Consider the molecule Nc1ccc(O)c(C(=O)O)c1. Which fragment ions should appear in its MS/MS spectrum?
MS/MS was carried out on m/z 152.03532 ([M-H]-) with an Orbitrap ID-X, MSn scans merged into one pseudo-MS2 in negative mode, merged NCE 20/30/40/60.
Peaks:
m/z,Int.
78.03455,4
92.02648,2
107.03732,35
108.04516,100
152.03498,42
